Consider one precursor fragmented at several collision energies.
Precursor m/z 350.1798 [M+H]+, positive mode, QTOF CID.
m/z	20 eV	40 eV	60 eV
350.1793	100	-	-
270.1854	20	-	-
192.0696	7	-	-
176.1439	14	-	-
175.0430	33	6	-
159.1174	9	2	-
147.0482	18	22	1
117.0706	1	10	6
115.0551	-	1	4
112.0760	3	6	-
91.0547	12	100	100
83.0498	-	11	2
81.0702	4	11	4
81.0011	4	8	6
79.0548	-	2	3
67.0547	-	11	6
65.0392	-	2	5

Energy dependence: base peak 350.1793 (C19H28NO3S+) at low CE -> 91.0547 (C7H7+) at high CE.
Which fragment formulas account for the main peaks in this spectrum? 270.1854 C18H24NO+, 176.1439 C12H18N+, 175.0430 C7H11O3S+, 147.0482 C6H11O2S+, 117.0706 C9H9+, 91.0547 C7H7+, 83.0498 C5H7O+, 81.0702 C6H9+. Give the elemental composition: C19H27NO3S. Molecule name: N-[(1-benzylcyclobutyl)methyl]-2-[1-(methanesulfonylmethyl)cyclopropyl]acetamide. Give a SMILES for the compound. CS(=O)(=O)CC1(CC(=O)NCC2(Cc3ccccc3)CCC2)CC1.
